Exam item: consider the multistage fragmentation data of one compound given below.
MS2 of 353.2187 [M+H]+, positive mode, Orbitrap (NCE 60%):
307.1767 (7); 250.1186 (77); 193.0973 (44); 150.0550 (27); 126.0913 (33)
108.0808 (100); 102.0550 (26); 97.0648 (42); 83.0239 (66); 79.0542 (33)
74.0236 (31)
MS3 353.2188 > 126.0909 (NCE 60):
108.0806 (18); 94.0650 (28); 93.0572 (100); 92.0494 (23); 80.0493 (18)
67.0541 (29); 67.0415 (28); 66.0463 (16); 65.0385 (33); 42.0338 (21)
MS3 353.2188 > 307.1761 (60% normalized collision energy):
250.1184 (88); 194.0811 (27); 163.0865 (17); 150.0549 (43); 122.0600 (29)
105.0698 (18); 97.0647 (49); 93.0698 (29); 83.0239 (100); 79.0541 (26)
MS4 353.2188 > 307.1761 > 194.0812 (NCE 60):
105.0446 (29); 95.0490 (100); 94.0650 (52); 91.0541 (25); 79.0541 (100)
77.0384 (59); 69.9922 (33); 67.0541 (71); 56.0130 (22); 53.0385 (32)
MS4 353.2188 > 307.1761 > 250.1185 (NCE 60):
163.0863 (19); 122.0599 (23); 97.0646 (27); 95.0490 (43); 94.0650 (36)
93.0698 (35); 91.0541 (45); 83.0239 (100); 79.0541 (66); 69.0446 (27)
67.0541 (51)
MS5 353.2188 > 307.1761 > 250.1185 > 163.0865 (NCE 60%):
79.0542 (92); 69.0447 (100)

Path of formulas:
C17H29N4O4+ -(C10H17N3O3)-> C7H12NO+
C17H29N4O4+ -(C2H6O)-> C15H23N4O3+ -(C5H11N3)-> C10H12NO3+
C17H29N4O4+ -(C2H6O)-> C15H23N4O3+ -(C3H7N)-> C12H16N3O3+ -(C3H5NO2)-> C9H11N2O+
Question: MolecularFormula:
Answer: C17H28N4O4
Question: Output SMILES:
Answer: C(CCOCC)NC(=O)N1CC(c2nc(C)no2)C2(CCOCC2)C1
Question: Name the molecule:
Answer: N-(3-ethoxypropyl)-4-(3-methyl-1,2,4-oxadiazol-5-yl)-8-oxa-2-azaspiro[4.5]decane-2-carboxamide
